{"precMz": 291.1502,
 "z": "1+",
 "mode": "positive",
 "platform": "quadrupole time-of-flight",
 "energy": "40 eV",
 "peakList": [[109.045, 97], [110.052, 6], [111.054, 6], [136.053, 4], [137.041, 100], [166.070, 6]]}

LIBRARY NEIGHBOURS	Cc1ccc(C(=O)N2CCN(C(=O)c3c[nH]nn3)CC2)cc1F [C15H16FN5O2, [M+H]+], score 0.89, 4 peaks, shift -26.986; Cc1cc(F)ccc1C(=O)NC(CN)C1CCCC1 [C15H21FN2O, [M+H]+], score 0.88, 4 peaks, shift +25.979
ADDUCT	[M+H]+
CANDIDATE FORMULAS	C16H19FN2O2 (-0.5 ppm), C11H20ClFN6 (+2.5 ppm), C11H19F5N2O (+4.0 ppm); 21 CHNOPSFCl formulas within 10 ppm
FORMULA	C16H19FN2O2
DIAGNOSTIC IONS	109.045 = fluorobenzyl
SMILES	c1cc(F)cc(C(=O)N2CCCC3C(=O)N(C)CC32)c1C
